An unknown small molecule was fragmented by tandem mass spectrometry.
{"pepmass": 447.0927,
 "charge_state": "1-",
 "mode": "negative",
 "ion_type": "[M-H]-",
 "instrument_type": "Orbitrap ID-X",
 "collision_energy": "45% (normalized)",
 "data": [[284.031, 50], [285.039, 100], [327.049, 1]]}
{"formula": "C21H20O11", "np_class": "Shikimates and Phenylpropanoids > Flavonoids", "name": "Cynaroside", "smiles": "O=c1cc(-c2ccc(O)c(O)c2)oc2cc(OC3OC(CO)C(O)C(O)C3O)cc(O)c12", "reported_from": "Cynara cardunculus, Olea europaea, Daucus carota, Sedum sarmentosum and others"}
